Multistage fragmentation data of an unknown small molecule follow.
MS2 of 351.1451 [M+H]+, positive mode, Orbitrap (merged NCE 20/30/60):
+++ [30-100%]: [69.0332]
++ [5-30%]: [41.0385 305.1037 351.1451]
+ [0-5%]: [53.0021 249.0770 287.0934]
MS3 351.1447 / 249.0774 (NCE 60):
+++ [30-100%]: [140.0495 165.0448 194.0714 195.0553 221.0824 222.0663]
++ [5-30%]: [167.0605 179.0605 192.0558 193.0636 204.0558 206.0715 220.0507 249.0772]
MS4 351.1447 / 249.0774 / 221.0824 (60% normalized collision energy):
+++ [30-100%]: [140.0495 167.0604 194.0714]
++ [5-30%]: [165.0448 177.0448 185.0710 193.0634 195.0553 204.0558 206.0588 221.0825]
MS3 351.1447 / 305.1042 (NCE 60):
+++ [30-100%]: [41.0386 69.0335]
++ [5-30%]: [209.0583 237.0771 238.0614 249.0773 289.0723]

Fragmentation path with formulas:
C19H19N4O3+, minus C5H10O2 gives C14H9N4O+, minus CO gives C13H9N4+
C19H19N4O3+, minus C2H6O gives C17H13N4O2+
{"formula": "C19H18N4O3", "smiles": "C=C(C)C(=O)Nc1cccc(-c2ncnc3[nH]cc(C(=O)OCC)c23)c1", "name": "JAK3-IN-6"}
